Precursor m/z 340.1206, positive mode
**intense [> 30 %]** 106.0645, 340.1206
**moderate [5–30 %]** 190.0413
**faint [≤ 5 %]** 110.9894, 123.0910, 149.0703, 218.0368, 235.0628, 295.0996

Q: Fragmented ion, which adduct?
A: [M+H]+
Q: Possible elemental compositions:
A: C11H22ClN5O3S (+0.4 ppm), C10H22N5O4PS (+0.9 ppm), C19H18ClN3O (-1.5 ppm), C12H15ClFN9 (+3.0 ppm); 31 CHNOPSFCl formulas within 5 ppm
Q: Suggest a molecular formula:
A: C19H18ClN3O
Q: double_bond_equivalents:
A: 12
Q: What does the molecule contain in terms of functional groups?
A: amide, benzene ring, pyridine, aryl chloride
Q: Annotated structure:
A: O=C(Cc1cccn1-c1cccc(Cl)c1)NC(C)c1cccnc1
Q: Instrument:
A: Orbitrap ID-X
Q: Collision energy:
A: 20% (normalized)
